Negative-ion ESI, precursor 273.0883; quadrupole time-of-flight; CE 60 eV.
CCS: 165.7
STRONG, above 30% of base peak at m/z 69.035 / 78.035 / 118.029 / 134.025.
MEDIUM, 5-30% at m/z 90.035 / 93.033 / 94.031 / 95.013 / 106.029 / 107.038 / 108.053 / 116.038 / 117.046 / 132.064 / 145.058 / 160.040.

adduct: [M-H]-
formula: C14H14N2O4
smiles: Cc1noc(C)c1CC(=O)Nc1ccc2c(c1)OCO2
